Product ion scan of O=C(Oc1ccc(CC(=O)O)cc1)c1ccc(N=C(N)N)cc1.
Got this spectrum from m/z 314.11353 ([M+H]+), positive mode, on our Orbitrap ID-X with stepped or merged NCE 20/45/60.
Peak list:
strong (>30%): 120.04431 145.03965 [C8H5N2O+] 314.11376 [C16H16N3O4+]
medium (5-30%): 118.05247 [C7H6N2+] 135.07910 [C7H9N3+] 162.06627 [C8H8N3O+]
weak (<5%): 43.02904 [CH3N2+] 79.05404 [C6H7+] 90.03370 92.04928 93.05715 104.02551 [C7H4O+] 117.04459 [C7H5N2+] 135.05526 [C7H7N2O+] 150.04253 167.06947
